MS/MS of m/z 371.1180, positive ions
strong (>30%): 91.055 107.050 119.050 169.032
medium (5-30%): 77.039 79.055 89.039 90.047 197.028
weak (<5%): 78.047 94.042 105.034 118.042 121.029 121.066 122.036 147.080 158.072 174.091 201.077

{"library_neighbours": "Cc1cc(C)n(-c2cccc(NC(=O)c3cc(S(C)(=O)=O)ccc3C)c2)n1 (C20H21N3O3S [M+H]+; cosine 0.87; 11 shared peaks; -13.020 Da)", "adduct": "[M+H]+", "neutral_mass": "370.1100", "candidate_formulas": "C11H24ClN6O2PS (-0.1 ppm), C18H18N4O3S (+2.1 ppm), C17H23Cl2F3O (+7.9 ppm), C14H22Cl2F2N4O (-8.5 ppm); 124 CHNOPSFCl formulas within 10 ppm", "formula": "C18H18N4O3S", "fragments": "169.032 C8H9O2S+; 119.050 C8H7O+; 91.055 C7H7+", "rdbe": "12", "name": "5-methanesulfonyl-2-methyl-N-[3-(5-methyl-1H-1,2,4-triazol-3-yl)phenyl]benzamide", "smiles": "Cc1nc(-c2cccc(NC(=O)c3cc(S(C)(=O)=O)ccc3C)c2)n[nH]1", "instrument": "Bruker timsTOF Pro 2", "collision_energy": "60 eV", "ccs": "181.8"}
